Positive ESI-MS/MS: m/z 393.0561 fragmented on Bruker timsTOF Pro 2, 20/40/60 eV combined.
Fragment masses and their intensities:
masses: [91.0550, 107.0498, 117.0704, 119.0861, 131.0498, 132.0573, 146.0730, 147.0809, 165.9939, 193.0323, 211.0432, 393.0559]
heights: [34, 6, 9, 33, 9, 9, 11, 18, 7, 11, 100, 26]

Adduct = [M+H]+
Neutral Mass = 392.0476
Precursor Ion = C15H16F3N2O3S2+
Fragments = 211.0432 C10H11O3S+; 147.0809 C10H11O+; 146.0730 C10H10O+
Formula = C15H15F3N2O3S2
Smiles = CC1(C)Cc2cccc(S(=O)(=O)NCc3nc(C(F)(F)F)cs3)c2O1
